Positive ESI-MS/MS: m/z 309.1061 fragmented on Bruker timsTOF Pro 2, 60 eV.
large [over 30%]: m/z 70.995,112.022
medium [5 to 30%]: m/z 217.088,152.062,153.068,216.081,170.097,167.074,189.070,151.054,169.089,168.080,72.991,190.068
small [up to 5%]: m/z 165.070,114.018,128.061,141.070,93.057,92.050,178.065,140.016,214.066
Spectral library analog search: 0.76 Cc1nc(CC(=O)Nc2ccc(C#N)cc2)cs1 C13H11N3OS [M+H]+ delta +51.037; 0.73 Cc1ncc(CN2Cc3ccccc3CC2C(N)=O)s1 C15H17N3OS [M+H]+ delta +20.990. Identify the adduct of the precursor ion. [M+H]+. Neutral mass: 308.0983. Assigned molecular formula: C18H16N2OS. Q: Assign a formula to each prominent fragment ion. 170.097 C12H12N+; 169.089 C12H11N+; 168.080 C12H10N+; 167.074 C12H9N+; 153.068 C12H9+; 152.062 C12H8+; 151.054 C12H7+; 112.022 C5H6NS+. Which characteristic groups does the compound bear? amide, benzene ring, thiazole. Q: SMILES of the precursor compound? Cc1nc(CC(=O)Nc2ccccc2-c2ccccc2)cs1.
